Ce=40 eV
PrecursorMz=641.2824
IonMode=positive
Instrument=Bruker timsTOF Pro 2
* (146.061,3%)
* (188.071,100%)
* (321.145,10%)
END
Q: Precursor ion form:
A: [2M+H]+
Q: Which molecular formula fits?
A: C16H20N2O5
Q: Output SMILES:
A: O=C(C)N1CCc2cc(C(=O)N(CCOC)CC(=O)O)ccc21
